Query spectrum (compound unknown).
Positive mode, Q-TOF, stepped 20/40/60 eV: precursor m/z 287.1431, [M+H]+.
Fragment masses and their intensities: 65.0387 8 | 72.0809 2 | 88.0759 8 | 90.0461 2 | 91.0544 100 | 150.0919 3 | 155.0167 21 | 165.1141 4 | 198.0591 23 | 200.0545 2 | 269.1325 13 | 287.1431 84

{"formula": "C13H22N2O3S", "smiles": "CCN(CCO)Cc1cccc(S(=O)(=O)N(C)C)c1"}
